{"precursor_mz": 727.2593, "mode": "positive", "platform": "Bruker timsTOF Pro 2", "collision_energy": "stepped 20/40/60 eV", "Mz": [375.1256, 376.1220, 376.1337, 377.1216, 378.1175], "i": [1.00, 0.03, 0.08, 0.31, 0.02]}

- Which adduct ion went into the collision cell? [2M+Na]+
- Predicted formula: C18H22ClFN2O2
